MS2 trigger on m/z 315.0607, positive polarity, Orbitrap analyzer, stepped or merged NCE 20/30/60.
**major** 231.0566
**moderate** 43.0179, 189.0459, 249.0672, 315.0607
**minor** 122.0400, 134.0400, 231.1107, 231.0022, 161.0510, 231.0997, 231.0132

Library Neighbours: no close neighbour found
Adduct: [M+H]+
Candidate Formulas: C11H14F3O5P (+1.0 ppm), C8H13ClF2N6OS (+1.9 ppm), C16H11FN2O2S (+2.9 ppm); 42 CHNOPSFCl formulas within 5 ppm
Formula: C16H11FN2O2S
Smiles: CC(=O)c1nn(-c2ccc(F)cc2)cc1C(=O)c1cccs1
